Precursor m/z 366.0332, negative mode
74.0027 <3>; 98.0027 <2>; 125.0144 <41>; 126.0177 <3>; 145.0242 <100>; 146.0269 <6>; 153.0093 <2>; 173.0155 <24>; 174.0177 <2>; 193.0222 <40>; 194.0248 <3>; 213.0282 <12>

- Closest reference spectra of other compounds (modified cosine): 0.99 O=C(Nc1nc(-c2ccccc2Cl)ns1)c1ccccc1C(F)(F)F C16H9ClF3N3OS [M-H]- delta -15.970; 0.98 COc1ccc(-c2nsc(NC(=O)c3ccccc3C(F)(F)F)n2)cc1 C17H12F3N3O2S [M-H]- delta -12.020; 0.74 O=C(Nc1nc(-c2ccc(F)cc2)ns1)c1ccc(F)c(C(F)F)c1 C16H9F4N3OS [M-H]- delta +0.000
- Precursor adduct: [M-H]-
- what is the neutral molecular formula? C16H9F4N3OS
- Calculate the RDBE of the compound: 12
- Structural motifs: amide; benzene ring; trifluoromethyl; aryl fluoride
- Proper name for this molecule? N-[3-(4-fluorophenyl)-1,2,4-thiadiazol-5-yl]-2-(trifluoromethyl)benzamide
- Top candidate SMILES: O=C(Nc1nc(-c2ccc(F)cc2)ns1)c1ccccc1C(F)(F)F
- Instrument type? Bruker timsTOF Pro 2
- Which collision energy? 60 eV
- CCS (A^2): 177.4
